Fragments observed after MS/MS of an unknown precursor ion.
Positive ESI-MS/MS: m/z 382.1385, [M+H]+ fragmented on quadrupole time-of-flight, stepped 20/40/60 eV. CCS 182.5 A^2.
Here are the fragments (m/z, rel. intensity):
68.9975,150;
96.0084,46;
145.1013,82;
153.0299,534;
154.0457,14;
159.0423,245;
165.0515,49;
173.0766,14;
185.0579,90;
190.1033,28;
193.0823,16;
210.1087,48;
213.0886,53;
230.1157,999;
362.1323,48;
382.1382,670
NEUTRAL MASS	381.1300
FRAGMENTS	230.1157 C12H15F3N+, 213.0886 C12H12F3+, 210.1087 C12H14F2N+, 185.0579 C10H8F3+, 165.0515 C10H7F2+, 159.0423 C8H6F3+, 153.0299 C6H5N2O3+, 145.1013 C11H13+
FORMULA	C18H18F3N3O3
GROUPS	amide, benzene ring, piperidine, pyrimidine, trifluoromethyl
SMILES	c1(C(F)(F)F)cccc(C2CCCN(C(=O)c3c[nH]c(=O)n(C)c3=O)C2)c1
